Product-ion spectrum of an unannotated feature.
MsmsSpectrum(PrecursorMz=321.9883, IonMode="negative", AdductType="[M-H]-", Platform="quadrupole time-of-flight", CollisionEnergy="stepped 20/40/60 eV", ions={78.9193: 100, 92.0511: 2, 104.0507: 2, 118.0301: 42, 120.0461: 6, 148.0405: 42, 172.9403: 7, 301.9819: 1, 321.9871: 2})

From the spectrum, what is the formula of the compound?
C14H11BrFNO2
Structure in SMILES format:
O=C(Nc1cccc(CO)c1)c1c(F)cccc1Br
